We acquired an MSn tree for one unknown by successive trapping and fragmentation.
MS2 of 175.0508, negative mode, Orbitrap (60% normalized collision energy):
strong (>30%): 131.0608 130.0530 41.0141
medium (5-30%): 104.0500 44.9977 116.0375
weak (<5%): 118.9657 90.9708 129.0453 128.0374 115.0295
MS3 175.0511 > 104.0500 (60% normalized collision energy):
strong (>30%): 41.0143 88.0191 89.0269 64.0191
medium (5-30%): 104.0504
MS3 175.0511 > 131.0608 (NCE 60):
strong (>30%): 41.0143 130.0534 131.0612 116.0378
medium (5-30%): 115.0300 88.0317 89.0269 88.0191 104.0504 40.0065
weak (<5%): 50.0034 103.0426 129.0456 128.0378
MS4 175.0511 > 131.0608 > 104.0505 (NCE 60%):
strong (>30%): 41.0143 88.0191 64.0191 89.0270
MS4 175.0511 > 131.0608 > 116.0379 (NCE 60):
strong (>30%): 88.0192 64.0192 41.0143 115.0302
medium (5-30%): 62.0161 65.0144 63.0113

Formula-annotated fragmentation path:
C9H7N2O2- -(CO2)-> C8H7N2- -(CHN)-> C7H6N-
C9H7N2O2- -(CO2)-> C8H7N2- -(CH3)-> C7H4N2-
Q: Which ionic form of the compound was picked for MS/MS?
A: [M-H]-
Q: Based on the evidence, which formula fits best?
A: C9H8N2O2
Q: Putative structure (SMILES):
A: Cc1cc(C(=O)O)c2[nH]ncc2c1
